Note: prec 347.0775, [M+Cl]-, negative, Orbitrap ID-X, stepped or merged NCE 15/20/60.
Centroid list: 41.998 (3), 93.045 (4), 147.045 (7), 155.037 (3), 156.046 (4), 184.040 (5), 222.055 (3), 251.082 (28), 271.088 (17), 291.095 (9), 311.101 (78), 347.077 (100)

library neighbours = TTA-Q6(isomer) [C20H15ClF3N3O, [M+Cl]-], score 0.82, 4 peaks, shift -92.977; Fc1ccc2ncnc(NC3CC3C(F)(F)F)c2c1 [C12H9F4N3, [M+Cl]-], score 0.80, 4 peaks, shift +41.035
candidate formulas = C12H19ClF6 (+0.5 ppm), C15H15F3N2O2 (-1.5 ppm), C10H21N2O7P (-1.7 ppm), C12H22ClFN2O2S (+2.1 ppm), C10H13FN8O3 (-4.4 ppm); 28 CHNOPSFCl formulas within 5 ppm
formula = C15H15F3N2O2
fragments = 311.101 C15H14F3N2O2-, 291.095 C15H13F2N2O2-, 271.088 C15H12FN2O2-
smiles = c12ccccc1CC(C(=O)NCCCC#N)C(C(F)(F)F)O2
